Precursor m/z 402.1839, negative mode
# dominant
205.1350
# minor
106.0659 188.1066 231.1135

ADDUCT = [M+HCOO]-
FORMULA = C20H24FN3O2
FRAGMENTS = 205.1350 C12H17N2O-
RDBE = 10
SMILES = CCCC(NC(=O)NCc1ccc(F)cc1)C(=O)NCc1ccccc1
NAME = N-benzyl-2-({[(4-fluorophenyl)methyl]carbamoyl}amino)pentanamide
INSTRUMENT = Bruker timsTOF Pro 2
COLLISION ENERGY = 40 eV
CCS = 198.3
